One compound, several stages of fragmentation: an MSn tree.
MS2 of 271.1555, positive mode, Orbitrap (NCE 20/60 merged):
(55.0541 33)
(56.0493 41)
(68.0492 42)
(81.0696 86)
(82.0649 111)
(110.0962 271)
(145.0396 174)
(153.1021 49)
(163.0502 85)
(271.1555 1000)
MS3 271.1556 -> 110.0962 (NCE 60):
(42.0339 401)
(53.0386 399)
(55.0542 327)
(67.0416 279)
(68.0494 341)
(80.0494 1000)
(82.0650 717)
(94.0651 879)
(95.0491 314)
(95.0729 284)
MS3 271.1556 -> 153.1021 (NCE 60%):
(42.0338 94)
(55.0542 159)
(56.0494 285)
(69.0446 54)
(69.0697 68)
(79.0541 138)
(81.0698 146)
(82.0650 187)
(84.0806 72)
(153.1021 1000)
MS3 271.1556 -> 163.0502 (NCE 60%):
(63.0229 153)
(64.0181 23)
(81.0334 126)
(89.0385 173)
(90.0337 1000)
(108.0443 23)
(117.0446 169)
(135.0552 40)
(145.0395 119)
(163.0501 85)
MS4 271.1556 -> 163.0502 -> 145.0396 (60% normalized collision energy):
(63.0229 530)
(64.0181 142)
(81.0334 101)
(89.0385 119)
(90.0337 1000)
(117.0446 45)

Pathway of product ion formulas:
C15H19N4O+ -(C8H7N3O)-> C7H12N+
C15H19N4O+ -(C7H6N2)-> C8H13N2O+
Ion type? [M+H]+. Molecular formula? C15H18N4O. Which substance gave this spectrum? Facinicline. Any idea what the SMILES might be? O=C(NC1CN2CCC1CC2)c1n[nH]c2ccccc12.
